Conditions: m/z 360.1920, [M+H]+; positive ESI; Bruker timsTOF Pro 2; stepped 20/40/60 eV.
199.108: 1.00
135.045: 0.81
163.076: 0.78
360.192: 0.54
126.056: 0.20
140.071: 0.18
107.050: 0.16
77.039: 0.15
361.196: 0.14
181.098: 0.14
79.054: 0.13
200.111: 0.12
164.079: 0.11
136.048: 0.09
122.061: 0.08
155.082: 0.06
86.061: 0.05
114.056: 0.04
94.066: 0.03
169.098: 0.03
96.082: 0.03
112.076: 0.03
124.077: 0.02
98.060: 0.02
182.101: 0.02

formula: C19H25N3O4
fragments: 163.076 C10H11O2+; 135.045 C8H7O2+; 126.056 C6H8NO2+
smiles: CCOc1ccc(C(=O)N2CC(N3CC(C(=O)NC)CC3=O)C2)cc1C
